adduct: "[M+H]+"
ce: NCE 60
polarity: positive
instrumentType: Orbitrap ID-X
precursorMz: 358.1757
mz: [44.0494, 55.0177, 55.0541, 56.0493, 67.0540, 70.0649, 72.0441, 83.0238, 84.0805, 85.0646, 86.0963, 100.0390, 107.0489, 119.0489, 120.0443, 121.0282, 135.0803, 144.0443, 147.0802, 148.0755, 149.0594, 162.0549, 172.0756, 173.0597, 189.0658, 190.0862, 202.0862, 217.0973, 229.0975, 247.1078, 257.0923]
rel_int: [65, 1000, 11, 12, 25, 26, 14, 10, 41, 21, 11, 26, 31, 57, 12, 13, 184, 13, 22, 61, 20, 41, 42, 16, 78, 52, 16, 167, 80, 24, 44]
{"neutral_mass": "357.1689", "precursor_ion": "C19H24N3O4+", "formula": "C19H23N3O4", "rdbe": "10", "smiles": "CCOc1ccc(-c2cc(=O)n(CC(=O)NCC3CCCO3)cn2)cc1"}
